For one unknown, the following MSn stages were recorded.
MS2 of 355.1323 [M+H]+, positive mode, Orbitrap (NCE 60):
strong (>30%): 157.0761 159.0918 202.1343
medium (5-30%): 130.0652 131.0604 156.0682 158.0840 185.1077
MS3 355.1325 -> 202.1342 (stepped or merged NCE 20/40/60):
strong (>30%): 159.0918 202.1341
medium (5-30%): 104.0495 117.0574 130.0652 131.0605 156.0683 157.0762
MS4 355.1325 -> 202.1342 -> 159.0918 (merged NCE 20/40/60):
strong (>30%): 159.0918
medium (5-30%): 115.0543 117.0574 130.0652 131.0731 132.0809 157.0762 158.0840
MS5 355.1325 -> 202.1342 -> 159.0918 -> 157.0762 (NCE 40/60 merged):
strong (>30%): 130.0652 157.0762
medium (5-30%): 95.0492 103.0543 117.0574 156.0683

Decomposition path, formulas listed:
C19H20ClN4O+ -(C7H4ClNO)-> C12H16N3+ -(C2H5N)-> C10H11N2+ -(H2)-> C10H9N2+
{"formula": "C19H19ClN4O", "smiles": "O=C(Nc1ccc(Cl)cc1)N1CCN(c2cccc3[nH]ccc23)CC1"}
